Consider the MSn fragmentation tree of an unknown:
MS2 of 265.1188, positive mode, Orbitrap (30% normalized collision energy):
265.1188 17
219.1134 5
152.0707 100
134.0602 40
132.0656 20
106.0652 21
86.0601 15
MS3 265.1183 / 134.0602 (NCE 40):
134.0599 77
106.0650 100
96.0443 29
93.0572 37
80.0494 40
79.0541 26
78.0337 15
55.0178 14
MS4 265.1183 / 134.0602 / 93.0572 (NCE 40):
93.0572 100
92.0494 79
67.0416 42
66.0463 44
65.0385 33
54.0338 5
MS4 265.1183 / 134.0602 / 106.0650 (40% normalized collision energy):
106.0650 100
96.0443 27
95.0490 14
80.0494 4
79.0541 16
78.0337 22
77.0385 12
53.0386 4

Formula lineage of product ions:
C13H17N2O4+, minus C5H9NO3 gives C8H8NO+, minus C2HO gives C6H7N+
C13H17N2O4+, minus C5H9NO3 gives C8H8NO+, minus CO gives C7H8N+
Adduct: [M+H]+
Formula: C13H16N2O4
Smiles: O=C(O)C1COCCN1C(=O)CCc1cccnc1
